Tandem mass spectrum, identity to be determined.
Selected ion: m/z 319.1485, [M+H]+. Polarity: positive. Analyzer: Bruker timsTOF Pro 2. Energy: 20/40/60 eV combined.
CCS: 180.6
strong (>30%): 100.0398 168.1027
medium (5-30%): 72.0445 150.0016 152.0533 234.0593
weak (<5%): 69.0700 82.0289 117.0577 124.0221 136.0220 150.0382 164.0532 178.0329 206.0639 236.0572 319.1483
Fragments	234.0593 C12H12NO2S+, 168.1027 C9H14NO2+, 152.0533 C8H10NS+, 150.0016 C7H4NOS+, 136.0220 C7H6NS+, 100.0398 C4H6NO2+, 82.0289 C4H4NO+, 72.0445 C3H6NO+
Formula	C17H22N2O2S
Groups	amide; thioether; benzene ring
Smiles	O=C(CCC(=O)N1CCSc2ccccc21)NCC1CCC1
Name	N-(cyclobutylmethyl)-4-(3,4-dihydro-2H-1,4-benzothiazin-4-yl)-4-oxobutanamide
